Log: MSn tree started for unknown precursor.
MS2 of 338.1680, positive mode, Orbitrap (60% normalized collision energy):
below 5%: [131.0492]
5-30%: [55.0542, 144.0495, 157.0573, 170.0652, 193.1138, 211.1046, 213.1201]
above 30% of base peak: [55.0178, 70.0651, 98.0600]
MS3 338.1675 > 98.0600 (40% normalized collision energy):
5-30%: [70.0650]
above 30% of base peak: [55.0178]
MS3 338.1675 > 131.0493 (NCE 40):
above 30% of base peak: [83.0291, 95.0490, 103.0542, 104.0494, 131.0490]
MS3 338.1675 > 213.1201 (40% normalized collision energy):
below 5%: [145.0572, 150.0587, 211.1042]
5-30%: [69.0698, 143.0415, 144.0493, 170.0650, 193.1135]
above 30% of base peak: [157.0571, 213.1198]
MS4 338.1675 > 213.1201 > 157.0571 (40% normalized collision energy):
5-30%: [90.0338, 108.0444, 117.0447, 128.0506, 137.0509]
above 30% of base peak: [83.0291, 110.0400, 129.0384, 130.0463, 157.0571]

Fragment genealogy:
C17H22F2N3O2+ -(C12H14F2N2O)-> C5H8NO+
C17H22F2N3O2+ -(C6H7NO2)-> C11H15F2N2+ -(C4H8)-> C7H7F2N2+
Question: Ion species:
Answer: [M+H]+
Question: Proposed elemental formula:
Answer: C17H21F2N3O2
Question: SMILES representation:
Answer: O=C1CCCC(C(=O)Nc2cc(F)c(F)cc2N2CCCCC2)N1
